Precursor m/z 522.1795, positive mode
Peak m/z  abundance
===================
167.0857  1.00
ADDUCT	[M+H]+
FORMULA	C28H28ClN3O5
FRAGMENTS	167.0857 C13H11+
SMILES	c1ccccc1C(c1ccccc1)N1CCN(C(=O)COCC(=O)Nc2ccc(Cl)cc2C(=O)O)CC1
INSTRUMENT	Orbitrap ID-X
COLLISION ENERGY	NCE 15%
